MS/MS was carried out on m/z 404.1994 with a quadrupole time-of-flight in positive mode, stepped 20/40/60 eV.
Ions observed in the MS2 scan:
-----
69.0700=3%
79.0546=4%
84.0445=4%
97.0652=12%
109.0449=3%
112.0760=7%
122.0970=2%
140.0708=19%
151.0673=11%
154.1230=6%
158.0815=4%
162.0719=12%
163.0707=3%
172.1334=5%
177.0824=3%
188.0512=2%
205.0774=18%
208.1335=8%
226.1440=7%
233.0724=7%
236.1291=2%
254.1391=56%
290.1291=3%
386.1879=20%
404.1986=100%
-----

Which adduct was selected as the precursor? [M+H]+
Neutral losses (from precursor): H2O (water) to 386.1879
Elemental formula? C21H26FN3O4
Functional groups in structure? amide, benzene ring, morpholine, aryl fluoride
Structure, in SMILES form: Cc1cc(-c2noc(CCC(=O)N3CC(C)OC4(CCOCC4)C3)n2)ccc1F
